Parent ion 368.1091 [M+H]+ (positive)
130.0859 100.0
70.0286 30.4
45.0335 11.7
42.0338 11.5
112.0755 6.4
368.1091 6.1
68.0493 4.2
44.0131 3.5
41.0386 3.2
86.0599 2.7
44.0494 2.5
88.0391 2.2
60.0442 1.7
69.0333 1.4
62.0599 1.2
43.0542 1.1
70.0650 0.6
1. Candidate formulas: C16H21N3O3S2 (-1.7 ppm), C16H15F6NO2 (+3.1 ppm), C14H12F3N7O2 (+3.7 ppm); 58 CHNOPSFCl formulas within 5 ppm
2. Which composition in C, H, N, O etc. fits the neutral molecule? C16H21N3O3S2
3. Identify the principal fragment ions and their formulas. 130.0859 C6H12NO2+, 112.0755 C6H10NO+, 70.0286 C3H4NO+, 45.0335 C2H5O+, 42.0338 C2H4N+
4. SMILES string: O=C(CCCSc1nc2sc3c(c2c(=O)[nH]1)CCCC3)NCCO
5. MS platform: Orbitrap ID-X, MSn scans merged into one pseudo-MS2
6. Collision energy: NCE 20/30/40/60 merged
